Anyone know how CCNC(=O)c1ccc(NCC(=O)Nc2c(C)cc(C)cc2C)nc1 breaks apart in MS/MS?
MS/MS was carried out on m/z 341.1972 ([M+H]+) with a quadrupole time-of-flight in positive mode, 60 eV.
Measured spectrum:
178.0981 100 C9H12N3O+
135.0559 43 C7H7N2O+
78.0340 36 C5H4N+
133.0403 30 C7H5N2O+
107.0606 24 C6H7N2+
149.0712 23 C8H9N2O+
150.0670 22 C7H8N3O+
106.0291 21 C6H4NO+
105.0447 11 C6H5N2+
121.0399 10 C6H5N2O+
176.0821 8 C9H10N3O+
82.0289 6
80.0496 6 C5H6N+
122.0601 4
123.0556 3 C6H7N2O+
132.0561 3 C7H6N3+
93.0450 3 C5H5N2+
121.0757 2 C7H9N2+
131.0609 2 C8H7N2+
147.0558 2 C8H7N2O+
